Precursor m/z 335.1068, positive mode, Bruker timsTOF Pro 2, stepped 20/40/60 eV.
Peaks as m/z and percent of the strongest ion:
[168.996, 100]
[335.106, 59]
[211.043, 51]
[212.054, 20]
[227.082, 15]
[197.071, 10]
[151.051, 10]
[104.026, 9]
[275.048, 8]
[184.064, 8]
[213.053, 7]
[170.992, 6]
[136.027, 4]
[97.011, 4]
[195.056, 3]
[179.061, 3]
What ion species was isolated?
[M+H]+
What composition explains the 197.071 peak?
C12H9N2O+
Which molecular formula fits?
C16H18N2O4S
Substructure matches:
amide, methoxy, benzene ring, pyridine
SMILES:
CCCS(=O)(=O)c1ccccc1C(=O)Nc1ccc(OC)nc1
Known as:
N-(6-methoxypyridin-3-yl)-2-(propane-1-sulfonyl)benzamide
